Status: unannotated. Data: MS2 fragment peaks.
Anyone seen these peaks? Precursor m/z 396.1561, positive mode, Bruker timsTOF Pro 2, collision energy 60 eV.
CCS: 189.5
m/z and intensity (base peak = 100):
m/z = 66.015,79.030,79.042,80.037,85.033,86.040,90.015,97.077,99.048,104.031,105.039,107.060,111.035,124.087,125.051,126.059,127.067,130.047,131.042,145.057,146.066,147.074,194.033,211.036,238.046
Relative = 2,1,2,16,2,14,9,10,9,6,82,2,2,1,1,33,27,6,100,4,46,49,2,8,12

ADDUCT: [M+H]+
FRAGMENTS: 147.074 C6H9F2N2+; 131.042 C5H5F2N2+; 127.067 C6H8FN2+
FORMULA: C19H23F2N3O2S
GROUPS: sulfonamide, benzene ring, pyrazole
SMILES: Cc1cc(C)cc(C2=CCN(S(=O)(=O)c3c(C(F)F)c(C)nn3C)CC2)c1
